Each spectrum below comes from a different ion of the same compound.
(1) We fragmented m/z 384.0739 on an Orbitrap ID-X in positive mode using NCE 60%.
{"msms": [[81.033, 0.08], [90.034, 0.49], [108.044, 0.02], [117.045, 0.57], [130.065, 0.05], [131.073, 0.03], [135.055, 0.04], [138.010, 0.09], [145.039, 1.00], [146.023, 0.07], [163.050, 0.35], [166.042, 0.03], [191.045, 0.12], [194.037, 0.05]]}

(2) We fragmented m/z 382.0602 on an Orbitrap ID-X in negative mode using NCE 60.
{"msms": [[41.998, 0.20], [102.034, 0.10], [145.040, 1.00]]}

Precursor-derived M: 383.0666 from 384.0739 as [M+H]+; 383.0675 from 382.0602 as [M-H]-.
{"formula": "C19H14ClN3O4", "fragments": "from the [M-H]- precursor, 145.040 C8H5N2O-, 102.034 C7H4N-, 41.998 CNO-", "smiles": "[nH]1nc(C(=O)OC2CCN(c3ccccc3Cl)C2=O)c2ccccc2c1=O"}
